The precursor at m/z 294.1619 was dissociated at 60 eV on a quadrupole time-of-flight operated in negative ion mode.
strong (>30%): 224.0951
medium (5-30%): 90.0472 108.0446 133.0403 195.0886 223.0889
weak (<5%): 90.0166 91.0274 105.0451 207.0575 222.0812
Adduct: [M-H]-
Neutral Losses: C4H9N (pyrrolidine) to 223.0889
Formula: C18H21N3O
Smiles: Cc1cc(NC(=O)c2cccc(CN3CCCC3)c2)ccn1
